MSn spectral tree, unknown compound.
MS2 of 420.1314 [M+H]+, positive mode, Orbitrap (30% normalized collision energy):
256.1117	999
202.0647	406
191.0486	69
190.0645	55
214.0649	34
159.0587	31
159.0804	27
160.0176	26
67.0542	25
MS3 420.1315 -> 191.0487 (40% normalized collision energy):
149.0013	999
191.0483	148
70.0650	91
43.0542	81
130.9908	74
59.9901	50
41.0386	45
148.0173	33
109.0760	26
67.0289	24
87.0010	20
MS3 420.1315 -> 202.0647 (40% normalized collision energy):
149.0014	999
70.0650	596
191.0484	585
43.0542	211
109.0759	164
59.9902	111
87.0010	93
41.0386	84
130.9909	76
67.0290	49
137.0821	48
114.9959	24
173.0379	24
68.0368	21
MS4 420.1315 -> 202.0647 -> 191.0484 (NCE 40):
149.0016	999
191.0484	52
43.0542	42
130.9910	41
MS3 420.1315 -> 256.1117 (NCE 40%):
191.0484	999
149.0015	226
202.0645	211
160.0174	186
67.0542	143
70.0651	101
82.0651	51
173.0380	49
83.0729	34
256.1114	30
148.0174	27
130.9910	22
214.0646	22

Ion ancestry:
C16H21F3N5O3S+ -(C9H9F3N2O)-> C7H12N3O2S+
C16H21F3N5O3S+ -(C5H3F3N2O)-> C11H18N3O2S+
Formula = C16H20F3N5O3S
Smiles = CC(C)n1cnc(S(=O)(=O)N2CCC(Oc3nccc(C(F)(F)F)n3)CC2)c1
